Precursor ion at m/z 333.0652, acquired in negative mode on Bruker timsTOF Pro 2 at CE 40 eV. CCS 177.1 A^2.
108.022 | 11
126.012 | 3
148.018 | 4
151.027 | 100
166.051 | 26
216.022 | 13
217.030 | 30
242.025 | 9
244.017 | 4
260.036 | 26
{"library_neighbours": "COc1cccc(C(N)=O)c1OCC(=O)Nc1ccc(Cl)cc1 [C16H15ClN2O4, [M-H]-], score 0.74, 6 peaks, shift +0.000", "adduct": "[M-H]-", "formula": "C16H15ClN2O4", "smiles": "COc1cccc(C(N)=O)c1OCC(=O)Nc1cccc(Cl)c1", "name": "2-{[(3-chlorophenyl)carbamoyl]methoxy}-3-methoxybenzamide"}
